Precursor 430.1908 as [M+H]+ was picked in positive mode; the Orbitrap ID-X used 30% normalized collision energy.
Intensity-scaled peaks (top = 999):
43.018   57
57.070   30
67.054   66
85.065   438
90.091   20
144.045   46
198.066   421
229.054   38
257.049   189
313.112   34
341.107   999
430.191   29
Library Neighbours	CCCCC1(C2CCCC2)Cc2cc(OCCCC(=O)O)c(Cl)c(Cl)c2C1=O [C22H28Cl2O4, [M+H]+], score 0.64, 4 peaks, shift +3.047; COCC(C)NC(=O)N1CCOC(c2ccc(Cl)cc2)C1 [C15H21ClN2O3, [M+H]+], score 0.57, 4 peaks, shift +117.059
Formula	C21H27N5O3S
Fragments	341.107 C17H17N4O2S+; 257.049 C12H9N4OS+; 85.065 C5H9O+
Smiles	COCCCNC(=O)CSc1nnc(-c2c[nH]c3ccccc23)n1CC1CCCO1
